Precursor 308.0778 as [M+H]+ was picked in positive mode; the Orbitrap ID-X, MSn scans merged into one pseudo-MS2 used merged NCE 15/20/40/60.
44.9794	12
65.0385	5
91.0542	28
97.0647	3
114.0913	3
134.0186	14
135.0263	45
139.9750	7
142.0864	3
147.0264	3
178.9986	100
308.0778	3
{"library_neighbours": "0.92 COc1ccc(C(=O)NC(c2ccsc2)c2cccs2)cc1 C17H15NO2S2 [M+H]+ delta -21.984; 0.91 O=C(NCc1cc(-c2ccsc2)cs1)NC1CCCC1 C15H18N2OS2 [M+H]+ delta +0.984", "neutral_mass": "307.0701", "formula": "C15H17NO2S2", "smiles": "C1CC(C(=O)NCc2cc(-c3ccsc3)cs2)CCO1"}
